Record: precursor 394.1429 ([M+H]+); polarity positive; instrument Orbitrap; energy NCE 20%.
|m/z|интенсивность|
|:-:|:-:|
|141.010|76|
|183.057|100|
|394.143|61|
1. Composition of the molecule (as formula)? C21H20ClN5O
2. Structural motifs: aniline nitrogen; benzene ring; pyrimidine; aryl chloride
3. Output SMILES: CC(C)Oc1cc(Cl)ccc1CNc1cc(-c2ccccc2)nc2ncnn12
